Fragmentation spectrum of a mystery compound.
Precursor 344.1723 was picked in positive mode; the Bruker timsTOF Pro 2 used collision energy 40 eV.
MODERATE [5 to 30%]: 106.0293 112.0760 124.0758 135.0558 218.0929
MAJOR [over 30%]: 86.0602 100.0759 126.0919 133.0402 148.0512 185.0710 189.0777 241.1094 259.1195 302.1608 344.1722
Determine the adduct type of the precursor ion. [M+H]+. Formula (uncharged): C17H21N5O3. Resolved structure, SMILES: C12CN(c3ncccc3-c3nc(C)no3)CCC1OCCN2C(C)=O.
